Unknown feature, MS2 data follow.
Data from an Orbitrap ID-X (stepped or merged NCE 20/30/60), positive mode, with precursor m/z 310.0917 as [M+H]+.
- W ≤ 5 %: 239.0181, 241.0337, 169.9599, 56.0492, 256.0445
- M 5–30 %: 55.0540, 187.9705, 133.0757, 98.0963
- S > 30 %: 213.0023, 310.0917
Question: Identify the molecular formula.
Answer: C14H20BrN3
Question: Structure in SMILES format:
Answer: Cc1nc(N2CCN(CC3CC3)CC2)ccc1Br
